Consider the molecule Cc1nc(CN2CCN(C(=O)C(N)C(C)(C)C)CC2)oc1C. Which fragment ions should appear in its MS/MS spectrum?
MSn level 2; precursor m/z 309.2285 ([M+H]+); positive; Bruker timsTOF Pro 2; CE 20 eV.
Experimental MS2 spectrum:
mz = 86.097 110.061 196.145 212.177 309.229
RA = 83 20 1000 27 368
ann = [C5H12N+] [C6H8NO+] [C10H18N3O+] [C11H22N3O+] [C16H29N4O2+]
